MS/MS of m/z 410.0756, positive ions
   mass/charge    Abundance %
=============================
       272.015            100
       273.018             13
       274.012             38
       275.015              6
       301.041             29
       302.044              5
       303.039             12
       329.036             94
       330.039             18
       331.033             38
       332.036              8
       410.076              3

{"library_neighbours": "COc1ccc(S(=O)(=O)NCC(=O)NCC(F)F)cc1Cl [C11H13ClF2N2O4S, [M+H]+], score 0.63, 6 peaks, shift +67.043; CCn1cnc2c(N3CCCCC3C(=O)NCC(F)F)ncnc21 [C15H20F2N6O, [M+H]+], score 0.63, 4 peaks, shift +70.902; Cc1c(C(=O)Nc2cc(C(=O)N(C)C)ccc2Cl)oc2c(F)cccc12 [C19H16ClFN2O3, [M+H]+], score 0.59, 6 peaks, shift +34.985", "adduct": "[M+H]+", "candidate_formulas": "C18H12ClN7O3 (-1.7 ppm), C15H18ClF2N3O4S (+2.1 ppm), C14H21ClF4NO2PS (+6.8 ppm), C19H10ClF2N7 (+7.1 ppm); 223 CHNOPSFCl formulas within 10 ppm", "formula": "C15H18ClF2N3O4S", "fragments": "329.036 C13H14ClN2O4S+; 301.041 C12H14ClN2O3S+; 272.015 C11H11ClNO3S+", "rdbe": "7", "smiles": "O=C(CNC(=O)c1cc(S(=O)(=O)N2CCCC2)ccc1Cl)NCC(F)F", "instrument": "Bruker timsTOF Pro 2", "collision_energy": "20 eV", "ccs": "198.8"}
